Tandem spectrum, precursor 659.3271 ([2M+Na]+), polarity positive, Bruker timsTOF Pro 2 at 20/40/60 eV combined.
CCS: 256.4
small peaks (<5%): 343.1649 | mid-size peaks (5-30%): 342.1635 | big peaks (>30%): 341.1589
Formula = C16H22N4O3
Precursor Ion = C32H44N8NaO6+
